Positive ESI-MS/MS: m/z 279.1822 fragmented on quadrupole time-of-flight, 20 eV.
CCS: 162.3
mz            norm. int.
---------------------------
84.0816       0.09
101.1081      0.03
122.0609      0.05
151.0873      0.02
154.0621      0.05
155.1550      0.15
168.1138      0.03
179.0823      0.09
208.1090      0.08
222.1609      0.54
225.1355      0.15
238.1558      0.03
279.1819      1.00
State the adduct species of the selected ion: [M+H]+. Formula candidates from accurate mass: C14H22N4O2 (+2.3 ppm), C13H27ClN2O2 (-4.3 ppm), C9H23ClN8 (+5.4 ppm), C11H26N4O2S (-9.8 ppm); 8 CHNOPSFCl formulas within 10 ppm. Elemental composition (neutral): C14H22N4O2. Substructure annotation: amide; secondary amine; piperidine. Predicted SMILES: Cc1nonc1CC(=O)N1CCC(NC2CCC2)CC1.
